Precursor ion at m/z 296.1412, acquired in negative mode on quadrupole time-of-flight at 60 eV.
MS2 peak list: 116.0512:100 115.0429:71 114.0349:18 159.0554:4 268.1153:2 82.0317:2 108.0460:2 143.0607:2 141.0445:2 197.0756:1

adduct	[M-H]-
formula	C17H19N3O2
smiles	O=C1CCC(NC(=O)c2ccc3cc[nH]c3c2)C2(CCC2)N1
